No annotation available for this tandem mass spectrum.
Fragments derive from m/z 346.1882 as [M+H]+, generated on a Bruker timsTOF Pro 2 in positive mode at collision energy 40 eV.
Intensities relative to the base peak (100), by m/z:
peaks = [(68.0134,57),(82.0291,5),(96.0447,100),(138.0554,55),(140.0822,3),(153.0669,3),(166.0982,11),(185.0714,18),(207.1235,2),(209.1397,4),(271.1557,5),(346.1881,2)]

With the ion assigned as [M+H]+, the free molecule has mass 346.1882 - 1.0073 = 345.1809.
Within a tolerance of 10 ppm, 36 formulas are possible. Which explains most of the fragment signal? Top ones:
C14H24FN5O4 -0.9 ppm, 93%
C15H28N3O4P -2.4 ppm, 93%
C17H23N5O3 +2.4 ppm, 100%
best_formula=C17H23N5O3 ppm_error=+2.4 rdbe=9
Explained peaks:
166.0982 C8H12N3O+, loss of C9H12N2O2
138.0554 C7H8NO2+, loss of C10H16N4O
96.0447 C5H6NO+, loss of C12H18N4O2
82.0291 C4H4NO+, loss of C13H20N4O2
68.0134 C3H2NO+, loss of C14H22N4O2
These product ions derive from CCc1noc(C)c1C(=O)N1CCN(c2nc(C)cc(OC)n2)CC1, molecular formula C17H23N5O3.
